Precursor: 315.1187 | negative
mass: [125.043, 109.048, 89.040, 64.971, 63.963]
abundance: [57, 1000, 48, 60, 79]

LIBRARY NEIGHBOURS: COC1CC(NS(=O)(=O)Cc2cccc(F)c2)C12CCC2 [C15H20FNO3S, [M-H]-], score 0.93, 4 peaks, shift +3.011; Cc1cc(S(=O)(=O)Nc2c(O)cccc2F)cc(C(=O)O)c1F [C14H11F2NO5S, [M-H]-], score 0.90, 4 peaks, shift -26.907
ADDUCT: [M-H]-
NEUTRAL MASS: 316.1257
CANDIDATE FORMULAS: C14H21FN2O3S (+0.9 ppm), C9H24N4O4S2 (+6.6 ppm), C12H21ClN6S (+7.2 ppm), C10H23ClFN4O2P (+9.0 ppm); 53 CHNOPSFCl formulas within 10 ppm
FORMULA: C14H21FN2O3S
FRAGMENTS: 89.040 C7H5-; 64.971 HO2S-; 63.963 O2S-
RDBE: 5
SMILES: Cc1ccc(F)cc1S(=O)(=O)NCC(C)N1CCOCC1
INSTRUMENT: Bruker timsTOF Pro 2
COLLISION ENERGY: 60 eV
CCS: 172.1
